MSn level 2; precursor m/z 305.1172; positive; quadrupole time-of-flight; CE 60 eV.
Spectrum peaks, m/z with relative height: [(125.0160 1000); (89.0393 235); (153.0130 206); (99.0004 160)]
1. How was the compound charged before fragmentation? [M+H]+
2. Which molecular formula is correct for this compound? C15H17ClN4O
3. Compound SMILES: Cc1ccc(C(=O)N2CCCCC2c2nc[nH]n2)cc1Cl
